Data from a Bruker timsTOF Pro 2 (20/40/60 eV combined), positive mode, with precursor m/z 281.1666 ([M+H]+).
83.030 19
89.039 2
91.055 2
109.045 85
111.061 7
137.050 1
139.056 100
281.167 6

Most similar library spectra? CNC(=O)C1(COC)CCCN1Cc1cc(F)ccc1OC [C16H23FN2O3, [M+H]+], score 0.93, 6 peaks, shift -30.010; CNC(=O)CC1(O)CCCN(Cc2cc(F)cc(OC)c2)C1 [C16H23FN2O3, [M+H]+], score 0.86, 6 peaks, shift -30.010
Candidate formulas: C15H21FN2O2 (+2.2 ppm), C13H26FO3P (-3.7 ppm), C14H26ClFO2 (-4.3 ppm), C10H22ClFN6 (+5.3 ppm), C15H24N2OS (-5.7 ppm); 13 CHNOPSFCl formulas within 10 ppm
Proposed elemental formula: C15H21FN2O2
Ion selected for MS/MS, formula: C15H22FN2O2+
Anyone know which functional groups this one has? amide, methoxy, secondary amine, benzene ring, piperidine, aryl fluoride
Structure, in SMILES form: COc1ccc(F)cc1CNC1CCN(C(C)=O)CC1
